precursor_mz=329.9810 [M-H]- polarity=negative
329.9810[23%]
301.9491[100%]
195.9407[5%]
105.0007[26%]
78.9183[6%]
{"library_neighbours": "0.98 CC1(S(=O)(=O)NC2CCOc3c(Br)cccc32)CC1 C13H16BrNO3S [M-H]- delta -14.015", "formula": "C12H14BrNO3S", "neutral_losses": "C2H4 (ethylene) to 301.9491", "diagnostic_ions": "78.9183 = bromide", "groups": "sulfonamide, benzene ring, aryl bromide", "name": "N-(8-bromo-3,4-dihydro-2H-1-benzopyran-4-yl)cyclopropanesulfonamide", "smiles": "O=S(=O)(NC1CCOc2c(Br)cccc21)C1CC1", "instrument": "Bruker timsTOF Pro 2", "collision_energy": "20/40/60 eV combined", "ccs": "164.3"}
